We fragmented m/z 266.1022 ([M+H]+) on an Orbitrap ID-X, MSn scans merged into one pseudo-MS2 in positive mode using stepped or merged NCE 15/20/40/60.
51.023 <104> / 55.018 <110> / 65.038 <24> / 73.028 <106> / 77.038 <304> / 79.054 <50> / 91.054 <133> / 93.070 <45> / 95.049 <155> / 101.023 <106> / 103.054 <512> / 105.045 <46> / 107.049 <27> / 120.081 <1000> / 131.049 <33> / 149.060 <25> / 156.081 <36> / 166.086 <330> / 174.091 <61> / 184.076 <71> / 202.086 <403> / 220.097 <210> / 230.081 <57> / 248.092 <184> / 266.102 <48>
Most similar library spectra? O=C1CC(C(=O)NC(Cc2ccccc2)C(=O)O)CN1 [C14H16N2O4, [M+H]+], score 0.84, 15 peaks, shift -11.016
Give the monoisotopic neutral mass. 265.0950
Formula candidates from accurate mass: C13H15NO5 (-0.4 ppm), C14H19NS2 (-3.7 ppm), C14H16FNOS (+4.8 ppm); 9 CHNOPSFCl formulas within 5 ppm
Based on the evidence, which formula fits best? C13H15NO5
Groups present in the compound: carboxylic acid; amide; benzene ring
Record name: Succinic acid L-phenylalanine
Proposed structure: O=C(O)CCC(=O)NC(Cc1ccccc1)C(=O)O
